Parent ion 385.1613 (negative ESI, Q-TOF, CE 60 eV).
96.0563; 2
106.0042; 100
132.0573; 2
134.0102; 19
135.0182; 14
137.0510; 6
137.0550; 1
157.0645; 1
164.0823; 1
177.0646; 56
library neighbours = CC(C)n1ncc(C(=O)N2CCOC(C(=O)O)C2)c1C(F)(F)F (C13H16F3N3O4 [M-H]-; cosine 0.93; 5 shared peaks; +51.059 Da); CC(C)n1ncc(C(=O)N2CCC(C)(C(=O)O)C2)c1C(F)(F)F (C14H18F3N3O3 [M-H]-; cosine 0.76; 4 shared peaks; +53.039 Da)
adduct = [M-H]-
candidate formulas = C11H24F6N6S (-0.4 ppm), C16H21F3N6O2 (+2.0 ppm), C11H22ClF3N10 (+4.2 ppm), C15H27N6O2PS (+8.3 ppm), C12H26N4O10 (+9.5 ppm); 98 CHNOPSFCl formulas within 10 ppm
formula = C16H21F3N6O2
fragments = 177.0646 C7H8F3N2-; 137.0510 C7H6FN2-; 135.0182 C4H2F3N2-
rdbe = 8
groups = amide, methoxy, pyrazole, trifluoromethyl
smiles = COCc1nc2n(n1)CC(NC(=O)c1cnn(C(C)C)c1C(F)(F)F)CC2
